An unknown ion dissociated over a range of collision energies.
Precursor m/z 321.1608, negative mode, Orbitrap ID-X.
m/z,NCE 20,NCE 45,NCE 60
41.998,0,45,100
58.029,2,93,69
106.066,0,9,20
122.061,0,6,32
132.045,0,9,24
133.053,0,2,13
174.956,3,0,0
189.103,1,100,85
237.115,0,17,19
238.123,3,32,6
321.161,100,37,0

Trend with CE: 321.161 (C20H21N2O2-) dominant early, 41.998 (CNO-) dominant late.
Adduct: [M-H]-
Fragments: 238.123 C16H16NO-; 237.115 C16H15NO-; 189.103 C11H13N2O-; 133.053 C8H7NO-; 132.045 C8H6NO-; 122.061 C7H8NO-; 106.066 C7H8N-; 58.029 C2H4NO-
Formula: C20H22N2O2
Smiles: O=C(CCc1ccccc1)Nc1ccc(CC(=O)NC2CC2)cc1
